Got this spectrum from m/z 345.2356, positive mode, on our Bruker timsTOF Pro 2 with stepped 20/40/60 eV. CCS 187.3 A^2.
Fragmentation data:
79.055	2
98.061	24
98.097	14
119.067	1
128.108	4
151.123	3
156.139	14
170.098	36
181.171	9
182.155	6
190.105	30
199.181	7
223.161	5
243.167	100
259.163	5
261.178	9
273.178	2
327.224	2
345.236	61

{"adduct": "[M+H]+", "neutral_mass": "344.2275", "precursor_ion": "C18H31F2N2O2+", "formula": "C18H30F2N2O2", "smiles": "C1N(C(=O)C(C)(C)C)CCN(C(=O)C2CCC(F)(F)CC2)C1(C)C"}
